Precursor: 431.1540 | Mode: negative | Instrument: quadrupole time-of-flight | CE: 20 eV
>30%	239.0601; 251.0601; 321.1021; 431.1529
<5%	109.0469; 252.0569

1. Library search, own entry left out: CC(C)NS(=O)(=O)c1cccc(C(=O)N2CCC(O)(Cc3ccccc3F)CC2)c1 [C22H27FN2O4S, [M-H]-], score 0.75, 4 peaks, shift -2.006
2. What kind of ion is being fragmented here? [M-H]-
3. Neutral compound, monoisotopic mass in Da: 432.1616
4. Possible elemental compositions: C23H26ClFN2O3 (-0.7 ppm), C15H27ClF2N4O6 (+5.9 ppm), C10H23F6N8O2P (+6.2 ppm); 196 CHNOPSFCl formulas within 10 ppm
5. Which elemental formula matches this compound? C23H26ClFN2O3
6. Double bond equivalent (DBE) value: 11
7. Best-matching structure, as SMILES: O=C(NC1CCOC1c1ccc(Cl)cc1)N1CCC(O)(Cc2ccc(F)cc2)CC1
